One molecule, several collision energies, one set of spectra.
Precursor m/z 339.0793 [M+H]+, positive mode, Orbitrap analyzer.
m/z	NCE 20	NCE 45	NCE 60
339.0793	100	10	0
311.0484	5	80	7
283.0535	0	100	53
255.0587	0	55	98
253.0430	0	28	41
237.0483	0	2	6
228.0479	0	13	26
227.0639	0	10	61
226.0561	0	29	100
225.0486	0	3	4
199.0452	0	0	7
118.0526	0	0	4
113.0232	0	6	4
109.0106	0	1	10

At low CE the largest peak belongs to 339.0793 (C18H15N2O3S+); by high CE, 226.0561 (C13H10N2S+) is largest.
Q: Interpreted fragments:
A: 311.0484 C16H11N2O3S+; 283.0535 C15H11N2O2S+; 255.0587 C14H11N2OS+; 253.0430 C14H9N2OS+; 227.0639 C13H11N2S+; 226.0561 C13H10N2S+
Q: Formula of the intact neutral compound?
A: C18H14N2O3S
Q: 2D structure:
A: O=C(Nc1ccc(-c2nc3ccccc3s2)cc1)C1=COCCO1
